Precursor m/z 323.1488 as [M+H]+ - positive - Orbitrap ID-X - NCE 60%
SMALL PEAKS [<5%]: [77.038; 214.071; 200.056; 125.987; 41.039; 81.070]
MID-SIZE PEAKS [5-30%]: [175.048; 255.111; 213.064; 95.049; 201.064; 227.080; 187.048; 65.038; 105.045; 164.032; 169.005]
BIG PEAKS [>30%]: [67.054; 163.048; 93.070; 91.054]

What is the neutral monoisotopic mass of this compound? 322.1405. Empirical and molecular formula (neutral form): C16H17F3N4. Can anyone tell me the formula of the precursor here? C16H18F3N4+. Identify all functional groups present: pyridine; piperidine; pyrrolidine; pyrazole; trifluoromethyl. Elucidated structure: FC(F)(F)c1ccnc(N2C3CCC2CC(n2cccn2)C3)c1.
